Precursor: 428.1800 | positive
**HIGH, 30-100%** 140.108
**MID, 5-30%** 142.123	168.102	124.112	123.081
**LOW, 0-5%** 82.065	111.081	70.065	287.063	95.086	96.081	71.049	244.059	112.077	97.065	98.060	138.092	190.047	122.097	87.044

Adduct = [M+H]+
Candidate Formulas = C23H23F6N (-1.7 ppm), C20H24F3N3O4 (+1.9 ppm), C15H30F4NO6P (-4.6 ppm), C17H26ClF4N5O (-8.1 ppm), C23H26ClF4N (+8.7 ppm); 147 CHNOPSFCl formulas within 10 ppm
Formula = C20H24F3N3O4
Fragments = 142.123 C8H16NO+, 140.108 C8H14NO+, 124.112 C8H14N+
Smiles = c1ccc(OC(F)(F)F)cc1N1CCC(NC(=O)N2CCCC2C2CCCO2)C1=O
Instrument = Bruker timsTOF Pro 2
Collision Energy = 40 eV
Ccs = 199.0
